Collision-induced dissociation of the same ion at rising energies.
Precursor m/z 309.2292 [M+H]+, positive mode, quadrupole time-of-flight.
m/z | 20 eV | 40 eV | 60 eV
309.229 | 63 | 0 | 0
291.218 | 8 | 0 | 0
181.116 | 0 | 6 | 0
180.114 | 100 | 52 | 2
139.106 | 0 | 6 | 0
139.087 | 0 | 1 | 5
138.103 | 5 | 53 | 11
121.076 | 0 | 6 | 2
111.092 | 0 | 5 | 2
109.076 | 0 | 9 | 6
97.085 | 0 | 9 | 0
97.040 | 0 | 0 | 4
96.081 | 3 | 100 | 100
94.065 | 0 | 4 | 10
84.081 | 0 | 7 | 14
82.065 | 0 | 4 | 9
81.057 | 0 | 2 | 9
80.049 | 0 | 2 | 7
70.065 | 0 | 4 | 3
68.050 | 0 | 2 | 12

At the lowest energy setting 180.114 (C9H14N3O+) is the base peak; at the highest, 96.081 (C6H10N+) is.
Question: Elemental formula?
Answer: C16H28N4O2
Question: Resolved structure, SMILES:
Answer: Cc1nc(CN2CCCC(NCC3(O)CCCCC3)C2)no1
